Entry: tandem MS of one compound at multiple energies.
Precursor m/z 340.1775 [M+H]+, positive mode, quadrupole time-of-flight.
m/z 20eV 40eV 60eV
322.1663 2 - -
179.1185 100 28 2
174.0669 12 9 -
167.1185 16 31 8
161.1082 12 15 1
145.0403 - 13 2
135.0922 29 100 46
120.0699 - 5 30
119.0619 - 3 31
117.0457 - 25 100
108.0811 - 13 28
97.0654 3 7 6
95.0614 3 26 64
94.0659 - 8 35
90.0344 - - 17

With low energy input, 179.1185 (C10H15N2O+) is the prominent product ion; with high energy input, 117.0457 (C7H5N2+) is.
Annotate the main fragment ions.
179.1185 C10H15N2O+; 174.0669 C9H8N3O+; 167.1185 C9H15N2O+; 161.1082 C10H13N2+; 145.0403 C8H5N2O+; 135.0922 C8H11N2+; 120.0699 C7H8N2+; 119.0619 C7H7N2+
Suggest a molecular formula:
C18H21N5O2
Propose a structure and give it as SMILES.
Cc1nc(C(=O)NCC2CCCOC2c2cnn(C)c2)ccc1C#N
